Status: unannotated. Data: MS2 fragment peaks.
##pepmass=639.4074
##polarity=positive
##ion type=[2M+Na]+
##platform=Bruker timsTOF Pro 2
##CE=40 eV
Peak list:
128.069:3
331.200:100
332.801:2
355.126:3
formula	C17H28N2O3
smiles	c1cccc(C(NC(=O)NCC(O)COC)C(C)(C)C)c1C
